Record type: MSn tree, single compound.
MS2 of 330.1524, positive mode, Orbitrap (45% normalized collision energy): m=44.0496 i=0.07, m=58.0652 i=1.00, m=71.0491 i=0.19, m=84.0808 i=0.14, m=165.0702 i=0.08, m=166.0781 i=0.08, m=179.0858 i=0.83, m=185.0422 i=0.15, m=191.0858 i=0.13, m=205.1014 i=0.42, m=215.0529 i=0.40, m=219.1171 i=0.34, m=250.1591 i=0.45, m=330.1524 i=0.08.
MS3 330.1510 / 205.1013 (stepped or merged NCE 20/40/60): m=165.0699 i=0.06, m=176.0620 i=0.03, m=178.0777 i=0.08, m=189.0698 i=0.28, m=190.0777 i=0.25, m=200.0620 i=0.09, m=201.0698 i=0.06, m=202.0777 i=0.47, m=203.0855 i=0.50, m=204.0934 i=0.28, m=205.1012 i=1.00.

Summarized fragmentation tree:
C19H24NO2S+, minus C3H11NO2S gives C16H13+
Question: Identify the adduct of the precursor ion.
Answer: [M+H]+
Question: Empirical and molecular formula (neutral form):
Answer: C19H23NO2S
Question: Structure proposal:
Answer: CN(C)CCCC1c2ccccc2-c2ccccc2CS1(=O)=O
